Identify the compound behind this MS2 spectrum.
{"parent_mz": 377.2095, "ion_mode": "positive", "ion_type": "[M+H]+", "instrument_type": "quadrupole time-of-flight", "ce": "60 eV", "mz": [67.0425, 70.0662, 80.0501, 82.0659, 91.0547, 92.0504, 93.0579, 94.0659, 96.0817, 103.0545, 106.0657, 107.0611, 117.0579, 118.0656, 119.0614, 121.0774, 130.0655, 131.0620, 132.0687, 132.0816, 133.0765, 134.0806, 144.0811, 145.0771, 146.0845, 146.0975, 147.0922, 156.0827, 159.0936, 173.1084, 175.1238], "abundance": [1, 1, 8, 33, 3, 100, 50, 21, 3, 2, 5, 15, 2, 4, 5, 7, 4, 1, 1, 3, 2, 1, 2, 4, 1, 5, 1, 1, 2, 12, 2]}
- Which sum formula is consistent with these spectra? C21H24N6O
- What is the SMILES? O=C(Cn1cc(-c2ccccc2)nn1)NC1CCN(Cc2cccnc2)CC1
